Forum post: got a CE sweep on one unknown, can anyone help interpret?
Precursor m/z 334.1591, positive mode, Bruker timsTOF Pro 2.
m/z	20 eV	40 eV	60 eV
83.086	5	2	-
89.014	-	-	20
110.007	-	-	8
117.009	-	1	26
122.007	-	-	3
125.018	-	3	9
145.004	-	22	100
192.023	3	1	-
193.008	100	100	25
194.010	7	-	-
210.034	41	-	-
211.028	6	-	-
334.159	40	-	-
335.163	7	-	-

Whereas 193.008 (C8H5N2O2S+) is the most intense fragment under gentle conditions, 145.004 (C7HN2O2+) prevails under harsh ones.
1. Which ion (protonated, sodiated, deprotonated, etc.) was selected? [M+H]+
2. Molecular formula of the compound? C17H23N3O2S
3. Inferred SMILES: CSc1[nH]c(=O)c(C(=O)NCC2(CC(C)C)CCC2)cc1C#N
4. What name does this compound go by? 5-cyano-N-{[1-(2-methylpropyl)cyclobutyl]methyl}-6-(methylsulfanyl)-2-oxo-1,2-dihydropyridine-3-carboxamide
